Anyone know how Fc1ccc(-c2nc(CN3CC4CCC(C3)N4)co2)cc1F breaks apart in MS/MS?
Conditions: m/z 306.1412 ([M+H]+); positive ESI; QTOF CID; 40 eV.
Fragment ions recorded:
{82.066, 2} [C5H8N+]  {119.030, 4}  {125.108, 6} [C7H13N2+]  {139.036, 100}  {166.047, 21} [C9H6F2N+]  {194.042, 10} [C10H6F2NO+]
CCS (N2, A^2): 171.3
